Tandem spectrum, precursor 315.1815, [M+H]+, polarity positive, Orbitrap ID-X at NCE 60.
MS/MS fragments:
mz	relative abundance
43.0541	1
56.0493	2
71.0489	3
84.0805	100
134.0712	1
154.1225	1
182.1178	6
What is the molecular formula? C17H22N4O2. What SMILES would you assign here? N(C(=O)C1CCCCN1C(=O)CCC)c1nc2ccccc2[nH]1.
